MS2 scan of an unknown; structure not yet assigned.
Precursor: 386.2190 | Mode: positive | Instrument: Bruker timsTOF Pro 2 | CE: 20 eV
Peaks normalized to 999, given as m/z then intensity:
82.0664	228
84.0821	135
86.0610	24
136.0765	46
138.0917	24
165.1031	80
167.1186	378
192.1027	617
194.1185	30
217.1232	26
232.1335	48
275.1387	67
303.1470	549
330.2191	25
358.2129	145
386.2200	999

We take [M+H]+, so the intact neutral weighs 386.2190 - 1.0073 = 385.2117 Da.
Of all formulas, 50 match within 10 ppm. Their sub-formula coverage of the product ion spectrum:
C20H27N5O3 +0.9 ppm, 100%
C15H28ClN9O +3.1 ppm, 100%
C14H28N9O2P +3.5 ppm, 100%
C18H26F3N5O +7.2 ppm, 100%
Rather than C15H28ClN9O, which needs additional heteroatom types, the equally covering C20H27N5O3 is selected (+0.9 ppm, RDBE 10).
Taking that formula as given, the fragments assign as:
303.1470 C15H19N4O3+, loss of C5H9N
192.1027 C11H14NO2+, loss of C9H14N4O
136.0765 C8H10NO+, loss of C12H18N4O2
84.0821 C5H10N+, loss of C15H18N4O3; tetrahydropyridinium (piperidine type)
82.0664 C5H8N+, loss of C15H20N4O3
Our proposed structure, COc1cc2c(cc1OC)CN(C(=O)c1nnn(C3CCNCC3)c1C)CC2, matches the formula C20H27N5O3.
